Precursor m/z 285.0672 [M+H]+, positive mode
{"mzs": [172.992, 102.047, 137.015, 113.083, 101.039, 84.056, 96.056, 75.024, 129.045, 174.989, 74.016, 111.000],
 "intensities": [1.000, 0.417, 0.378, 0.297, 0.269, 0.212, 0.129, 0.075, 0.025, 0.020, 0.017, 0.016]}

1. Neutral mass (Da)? 284.0596
2. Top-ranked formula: C12H14Cl2N4
3. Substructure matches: secondary amine, benzene ring, aryl chloride
4. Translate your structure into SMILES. CC(NCc1ncnn1C)c1ccc(Cl)cc1Cl
5. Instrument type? Bruker timsTOF Pro 2
6. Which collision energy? stepped 20/40/60 eV
7. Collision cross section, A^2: 160.1
